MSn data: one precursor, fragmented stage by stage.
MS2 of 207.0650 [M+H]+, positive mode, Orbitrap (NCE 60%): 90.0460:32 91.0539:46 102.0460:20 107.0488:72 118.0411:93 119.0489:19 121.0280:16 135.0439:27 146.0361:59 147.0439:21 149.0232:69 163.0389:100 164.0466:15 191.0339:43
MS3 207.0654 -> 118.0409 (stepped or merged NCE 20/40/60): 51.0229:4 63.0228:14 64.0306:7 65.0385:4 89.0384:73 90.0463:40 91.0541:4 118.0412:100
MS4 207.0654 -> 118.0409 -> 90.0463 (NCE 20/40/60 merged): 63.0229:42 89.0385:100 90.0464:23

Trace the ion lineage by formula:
C11H11O4+ -(C3H5O3)-> C8H6O+ -(CO)-> C7H6+
1. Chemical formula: C11H10O4
2. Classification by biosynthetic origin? Shikimates and Phenylpropanoids > Coumarins
3. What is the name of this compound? 7,8-Dimethoxycoumarin
4. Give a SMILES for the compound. c1cc(OC)c(OC)c2oc(=O)ccc12
5. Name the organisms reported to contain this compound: Citrus medica, Citrus maxima
